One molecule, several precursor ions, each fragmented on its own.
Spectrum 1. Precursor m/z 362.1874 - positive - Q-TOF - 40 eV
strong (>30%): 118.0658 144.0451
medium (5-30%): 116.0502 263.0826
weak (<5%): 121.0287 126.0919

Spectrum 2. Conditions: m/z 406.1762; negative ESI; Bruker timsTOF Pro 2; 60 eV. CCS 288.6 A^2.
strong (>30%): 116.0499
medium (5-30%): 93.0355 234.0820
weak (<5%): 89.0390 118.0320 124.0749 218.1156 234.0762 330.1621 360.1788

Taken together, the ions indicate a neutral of 361.1801 from 362.1874 as [M+H]+, 361.1780 from 406.1762 as [M+HCOO]-.
formula: C22H23N3O2
fragments: from the [M+HCOO]- precursor, 234.0820 C15H10N2O-; 116.0499 C8H6N-; 93.0355 C6H5O-; 89.0390 C7H5-
name: N-[4-(4-methylpiperidine-1-carbonyl)phenyl]indolizine-2-carboxamide
smiles: CC1CCN(C(=O)c2ccc(NC(=O)c3cc4ccccn4c3)cc2)CC1
